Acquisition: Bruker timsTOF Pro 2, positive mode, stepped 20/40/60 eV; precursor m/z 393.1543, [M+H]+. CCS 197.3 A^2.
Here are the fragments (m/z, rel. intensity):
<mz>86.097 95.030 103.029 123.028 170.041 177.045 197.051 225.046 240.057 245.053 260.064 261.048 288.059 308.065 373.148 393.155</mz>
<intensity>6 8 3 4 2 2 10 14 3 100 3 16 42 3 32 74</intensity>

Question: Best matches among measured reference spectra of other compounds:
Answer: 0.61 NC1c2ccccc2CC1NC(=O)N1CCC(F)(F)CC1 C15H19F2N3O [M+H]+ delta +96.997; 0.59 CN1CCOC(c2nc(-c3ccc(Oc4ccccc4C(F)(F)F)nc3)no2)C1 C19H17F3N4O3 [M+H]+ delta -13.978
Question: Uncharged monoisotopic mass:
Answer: 392.1460
Question: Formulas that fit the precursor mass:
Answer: C19H19F3N4O2 (+2.6 ppm), C22H18F2N4O (+5.5 ppm), C17H29Cl2F3O2 (-6.7 ppm); 140 CHNOPSFCl formulas within 10 ppm
Question: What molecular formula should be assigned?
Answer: C19H19F3N4O2
Question: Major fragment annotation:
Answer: 373.148 C19H19F2N4O2+; 288.059 C14H8F2N3O2+; 86.097 C5H12N+
Question: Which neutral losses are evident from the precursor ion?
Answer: FH (hydrogen fluoride) to 373.148
Question: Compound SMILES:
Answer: CC(C)CC(N)c1nc(-c2ccc(Oc3ccccc3C(F)(F)F)nc2)no1
